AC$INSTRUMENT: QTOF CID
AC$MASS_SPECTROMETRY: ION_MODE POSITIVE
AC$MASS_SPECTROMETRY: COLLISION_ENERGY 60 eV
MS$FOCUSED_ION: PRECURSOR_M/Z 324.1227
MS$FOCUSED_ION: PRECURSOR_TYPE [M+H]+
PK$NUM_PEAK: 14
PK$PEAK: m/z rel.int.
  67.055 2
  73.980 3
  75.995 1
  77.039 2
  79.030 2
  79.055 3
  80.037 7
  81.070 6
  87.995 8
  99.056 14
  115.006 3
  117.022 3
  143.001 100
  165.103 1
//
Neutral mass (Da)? 323.1149. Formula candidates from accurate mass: C7H17F4N7OS (+0.9 ppm), C9H21ClF3N5S (-1.3 ppm), C14H18ClN5O2 (+1.6 ppm), C7H14F5N7O2 (+7.8 ppm); 52 CHNOPSFCl formulas within 10 ppm. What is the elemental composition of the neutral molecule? C14H18ClN5O2. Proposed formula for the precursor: C14H19ClN5O2+. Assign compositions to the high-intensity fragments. 143.001 C5H4ClN2O+; 99.056 C4H7N2O+; 80.037 C4H4N2+. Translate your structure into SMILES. Cc1nnc(CC2CCC(NC(=O)c3c(Cl)cnn3C)C2)o1. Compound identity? 4-chloro-1-methyl-N-[(1S,3R)-3-[(5-methyl-1,3,4-oxadiazol-2-yl)methyl]cyclopentyl]-1H-pyrazole-5-carboxamide.
